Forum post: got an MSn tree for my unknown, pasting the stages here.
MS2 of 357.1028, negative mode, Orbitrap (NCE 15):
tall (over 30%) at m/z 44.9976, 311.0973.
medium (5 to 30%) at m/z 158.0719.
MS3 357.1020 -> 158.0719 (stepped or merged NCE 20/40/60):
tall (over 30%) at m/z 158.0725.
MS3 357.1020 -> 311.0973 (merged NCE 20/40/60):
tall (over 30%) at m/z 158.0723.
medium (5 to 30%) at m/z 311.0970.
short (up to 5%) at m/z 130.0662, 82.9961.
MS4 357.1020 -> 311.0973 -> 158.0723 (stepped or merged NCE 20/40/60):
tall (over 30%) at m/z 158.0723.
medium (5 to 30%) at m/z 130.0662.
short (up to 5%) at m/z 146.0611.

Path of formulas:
C17H17N4O3S- -(C8H9NO3S)-> C9H8N3-
C17H17N4O3S- -(CH2O2)-> C16H15N4OS- -(C7H7NOS)-> C9H8N3-
How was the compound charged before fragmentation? [M+HCOO]-
Which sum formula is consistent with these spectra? C16H16N4OS
Elucidated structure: Cc1cc(-c2cccnc2)nn1CCNC(=O)c1ccsc1
